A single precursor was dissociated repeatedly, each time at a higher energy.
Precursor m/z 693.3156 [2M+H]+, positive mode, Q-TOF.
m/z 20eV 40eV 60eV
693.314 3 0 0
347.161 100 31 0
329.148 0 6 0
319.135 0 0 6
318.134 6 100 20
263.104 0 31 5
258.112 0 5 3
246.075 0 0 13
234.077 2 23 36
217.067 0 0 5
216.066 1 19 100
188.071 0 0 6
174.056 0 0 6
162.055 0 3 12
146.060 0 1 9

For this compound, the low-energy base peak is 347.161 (C18H23N2O5+) and the high-energy base peak is 216.066 (C12H10NO3+).
- Exercise: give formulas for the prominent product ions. 347.161 C18H23N2O5+; 318.134 C17H20NO5+; 263.104 C13H15N2O4+; 246.075 C13H12NO4+; 234.077 C12H12NO4+; 216.066 C12H10NO3+; 162.055 C9H8NO2+
- Top-ranked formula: C18H22N2O5
- Name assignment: 3-[N-(oxan-4-yl)-1-(1-oxo-1,2,3,4-tetrahydroisoquinolin-4-yl)formamido]propanoic acid
- What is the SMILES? O=C(O)CCN(C(=O)C1CNC(=O)c2ccccc21)C1CCOCC1
